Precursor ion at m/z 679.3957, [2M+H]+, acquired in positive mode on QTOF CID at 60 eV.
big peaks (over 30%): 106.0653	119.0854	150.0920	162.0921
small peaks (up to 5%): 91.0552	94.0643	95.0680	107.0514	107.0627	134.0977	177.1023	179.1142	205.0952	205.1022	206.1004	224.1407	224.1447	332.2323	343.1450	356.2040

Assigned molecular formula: C20H25N3O2. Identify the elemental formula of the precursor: C40H51N6O4+. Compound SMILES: CCNC(=O)c1ccc(CNC(=O)NCc2ccc(CC)cc2)cc1.
